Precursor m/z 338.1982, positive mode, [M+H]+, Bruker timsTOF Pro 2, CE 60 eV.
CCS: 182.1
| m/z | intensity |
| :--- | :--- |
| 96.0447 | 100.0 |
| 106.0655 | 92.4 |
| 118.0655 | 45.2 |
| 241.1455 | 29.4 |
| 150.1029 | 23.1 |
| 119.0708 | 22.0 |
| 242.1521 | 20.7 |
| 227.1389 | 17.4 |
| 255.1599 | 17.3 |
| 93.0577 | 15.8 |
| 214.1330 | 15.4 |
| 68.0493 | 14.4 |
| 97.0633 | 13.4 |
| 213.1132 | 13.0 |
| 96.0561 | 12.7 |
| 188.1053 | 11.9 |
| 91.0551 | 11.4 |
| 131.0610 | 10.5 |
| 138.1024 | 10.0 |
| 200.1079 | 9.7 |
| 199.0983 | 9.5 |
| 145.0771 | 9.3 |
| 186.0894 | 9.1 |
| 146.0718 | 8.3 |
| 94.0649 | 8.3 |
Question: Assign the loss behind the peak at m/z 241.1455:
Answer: C5H7NO
Question: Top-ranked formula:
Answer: C19H23N5O
Question: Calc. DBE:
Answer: 11
Question: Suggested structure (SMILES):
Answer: Cc1cc(CNc2ccc(Cc3nnc4n3CCCCC4)cc2)on1
